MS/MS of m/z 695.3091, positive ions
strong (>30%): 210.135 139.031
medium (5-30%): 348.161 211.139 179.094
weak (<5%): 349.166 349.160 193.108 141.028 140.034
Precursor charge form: [2M+H]+
Based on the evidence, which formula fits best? C17H22ClN5O
Annotate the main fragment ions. 210.135 C9H16N5O+; 179.094 C8H11N4O+; 139.031 C8H8Cl+
Resolved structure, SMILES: CNC(=O)c1nc(C2CCN(C(C)c3ccccc3Cl)CC2)n[nH]1
Which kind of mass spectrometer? Bruker timsTOF Pro 2
CE: 60 eV
Collision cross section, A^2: 268.9
